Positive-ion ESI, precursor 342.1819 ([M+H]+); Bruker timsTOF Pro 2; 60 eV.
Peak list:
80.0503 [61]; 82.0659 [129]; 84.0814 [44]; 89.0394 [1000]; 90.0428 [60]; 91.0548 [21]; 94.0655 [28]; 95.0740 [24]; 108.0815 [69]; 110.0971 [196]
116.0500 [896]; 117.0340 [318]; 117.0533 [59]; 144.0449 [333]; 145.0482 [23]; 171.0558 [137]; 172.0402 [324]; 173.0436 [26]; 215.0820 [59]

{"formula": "C19H23N3O3", "fragments": "172.0402 C10H6NO2+; 171.0558 C10H7N2O+; 144.0449 C9H6NO+; 116.0500 C8H6N+; 110.0971 C7H12N+; 108.0815 C7H10N+; 82.0659 C5H8N+; 80.0503 C5H6N+", "smiles": "CCN1CCC2OCCN(C(=O)c3ocnc3-c3ccccc3)C2C1"}
